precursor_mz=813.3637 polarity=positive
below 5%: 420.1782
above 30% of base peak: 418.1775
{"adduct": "[2M+Na]+", "neutral_mass": "395.1879", "formula": "C19H29N3O4S", "instrument": "Bruker timsTOF Pro 2", "collision_energy": "40 eV", "ccs": "274.3"}
